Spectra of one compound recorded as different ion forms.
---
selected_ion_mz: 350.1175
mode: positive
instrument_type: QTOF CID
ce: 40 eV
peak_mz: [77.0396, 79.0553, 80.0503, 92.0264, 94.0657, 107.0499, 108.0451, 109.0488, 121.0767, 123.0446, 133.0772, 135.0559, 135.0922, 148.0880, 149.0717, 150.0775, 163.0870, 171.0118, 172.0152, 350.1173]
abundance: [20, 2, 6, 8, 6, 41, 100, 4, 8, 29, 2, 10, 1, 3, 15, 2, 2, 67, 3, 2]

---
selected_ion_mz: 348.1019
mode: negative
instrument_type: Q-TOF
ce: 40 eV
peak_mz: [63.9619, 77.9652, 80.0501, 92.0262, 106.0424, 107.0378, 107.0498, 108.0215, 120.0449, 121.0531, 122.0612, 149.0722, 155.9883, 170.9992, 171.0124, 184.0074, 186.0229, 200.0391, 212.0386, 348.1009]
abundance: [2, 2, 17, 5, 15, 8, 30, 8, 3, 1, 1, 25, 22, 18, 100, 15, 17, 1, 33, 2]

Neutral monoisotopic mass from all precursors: 349.1102 from 350.1175 as [M+H]+, 349.1092 from 348.1019 as [M-H]-.
Empirical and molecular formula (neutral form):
C16H19N3O4S
Q: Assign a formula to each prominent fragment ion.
from the [M+H]+ precursor, 171.0118 C7H7O3S+; 149.0717 C8H9N2O+; 108.0451 C6H6NO+; 107.0499 C7H7O+; 77.0396 C6H5+
Best-matching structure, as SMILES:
COc1ccc(S(=O)(=O)N2CC(NC(=O)c3cccn3C)C2)cc1
